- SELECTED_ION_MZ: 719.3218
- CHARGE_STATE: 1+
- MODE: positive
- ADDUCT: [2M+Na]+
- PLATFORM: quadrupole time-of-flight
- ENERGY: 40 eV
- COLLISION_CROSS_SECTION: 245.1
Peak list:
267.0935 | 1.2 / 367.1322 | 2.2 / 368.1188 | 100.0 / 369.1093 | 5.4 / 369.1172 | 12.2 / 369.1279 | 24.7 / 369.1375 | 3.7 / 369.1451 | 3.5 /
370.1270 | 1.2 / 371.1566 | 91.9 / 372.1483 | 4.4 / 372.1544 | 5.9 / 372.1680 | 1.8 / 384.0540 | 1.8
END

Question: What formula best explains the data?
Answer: C16H23F3N2O3
Question: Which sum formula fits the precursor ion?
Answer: C32H46F6N4NaO6+
Question: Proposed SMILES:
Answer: COC(=O)C1C2CCCC2CN1C1CCCN(CC(F)(F)F)C1=O
Question: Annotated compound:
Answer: methyl 2-[2-oxo-1-(2,2,2-trifluoroethyl)piperidin-3-yl]-octahydrocyclopenta[c]pyrrole-1-carboxylate
